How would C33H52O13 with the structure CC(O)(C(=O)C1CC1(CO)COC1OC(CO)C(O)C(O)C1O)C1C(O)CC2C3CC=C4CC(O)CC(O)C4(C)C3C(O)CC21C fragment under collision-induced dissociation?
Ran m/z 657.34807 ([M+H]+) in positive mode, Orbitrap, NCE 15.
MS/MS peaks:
LARGE, above 30% of base peak at m/z 459.27445 / 495.29535 / 441.26379 / 423.25369.
MEDIUM, 5-30% at m/z 477.28482 / 405.24252 / 269.19019 / 287.20126 / 195.10176.
SMALL, below 5% at m/z 285.18521 / 259.16965 / 313.21674 / 267.17438 / 657.34930 / 127.07513 / 603.31659.
